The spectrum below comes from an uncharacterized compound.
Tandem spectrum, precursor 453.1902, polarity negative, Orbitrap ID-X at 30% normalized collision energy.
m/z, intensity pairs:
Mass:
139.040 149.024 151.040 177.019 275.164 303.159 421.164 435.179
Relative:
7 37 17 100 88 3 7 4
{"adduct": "[M-H]-", "formula": "C26H30O7", "class": "Phenylpropanoids and polyketides > Flavonoids > Flavans", "smiles": "C=C(C)C(CC=C(C)C)Cc1c(O)cc(OC)c2c1OC(c1ccc(O)cc1O)C(O)C2=O", "name": "Kushenol I"}
